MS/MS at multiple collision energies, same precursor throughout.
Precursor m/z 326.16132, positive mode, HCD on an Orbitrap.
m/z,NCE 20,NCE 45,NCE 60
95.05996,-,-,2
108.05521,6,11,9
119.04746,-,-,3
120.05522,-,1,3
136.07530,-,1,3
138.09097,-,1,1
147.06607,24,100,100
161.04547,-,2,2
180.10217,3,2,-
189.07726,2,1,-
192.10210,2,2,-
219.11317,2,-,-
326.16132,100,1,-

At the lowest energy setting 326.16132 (C17H20N5O2+) is the base peak; at the highest, 147.06607 (C7H7N4+) is.
Adduct: [M+H]+
Fragments: 147.06607 C7H7N4+
Formula: C17H19N5O2
Name: 3-({IMIDAZO[1,2-A]PYRAZIN-3-YL}AMINO)-N-(4-METHOXY-2-METHYLPHENYL)PROPANAMIDE
Smiles: c1(OC)ccc(NC(=O)CCNc2cnc3cnccn23)c(C)c1
